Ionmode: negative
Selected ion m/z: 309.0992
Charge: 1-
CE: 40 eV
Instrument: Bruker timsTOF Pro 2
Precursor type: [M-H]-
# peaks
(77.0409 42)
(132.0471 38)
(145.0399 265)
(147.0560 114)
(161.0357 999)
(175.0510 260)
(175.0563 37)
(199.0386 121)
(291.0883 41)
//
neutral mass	310.1066
precursor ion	C16H13N4O3-
fragments	291.0883 C16H11N4O2-; 175.0510 C9H7N2O2-; 161.0357 C8H5N2O2-; 147.0560 C8H7N2O-; 145.0399 C8H5N2O-; 132.0471 C8H6NO-; 77.0409 C6H5-
neutral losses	H2O (water) to 291.0883
formula	C16H14N4O3
rdbe	12
groups	amide, benzene ring, pyridine, pyrimidine
smiles	c1ccc2c(c1)c(=O)[nH]c(=O)n2CC(=O)NCc1ccccn1
name	2-(2,4-dioxo-1,2,3,4-tetrahydroquinazolin-1-yl)-N-[(pyridin-2-yl)methyl]acetamide
